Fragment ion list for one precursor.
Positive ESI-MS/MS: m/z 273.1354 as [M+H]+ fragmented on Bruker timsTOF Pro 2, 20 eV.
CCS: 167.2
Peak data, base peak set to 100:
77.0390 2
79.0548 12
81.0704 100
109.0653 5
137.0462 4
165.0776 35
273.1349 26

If [M+H]+ is correct, the neutral compound is 273.1354 - 1.0073 = 272.1281 Da.
Taking C14H16N4O2 from the 19 candidates at 10 ppm (+2.9 ppm error, RDBE 9).
Peak-by-peak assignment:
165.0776 C7H9N4O+, loss of C7H8O
137.0462 C5H5N4O+, loss of C9H12O
81.0704 C6H9+, loss of C8H8N4O2
79.0548 C6H7+, loss of C8H10N4O2
ID: CCOc1cnc(-c2noc(C3CC=CCC3)n2)cn1  FORMULA: C14H16N4O2
